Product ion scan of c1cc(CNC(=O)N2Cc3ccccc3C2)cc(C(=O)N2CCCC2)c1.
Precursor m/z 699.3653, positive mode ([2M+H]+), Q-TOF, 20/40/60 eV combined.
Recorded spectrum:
n	Product m/z	Relative	Annotation
1	118.066	77	C8H8N+
2	120.081	377	C8H10N+
3	231.113	81	C13H15N2O2+
4	279.113	213	C17H15N2O2+
5	350.187	999	C21H24N3O2+
6	699.368	26
Collision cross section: 253.6
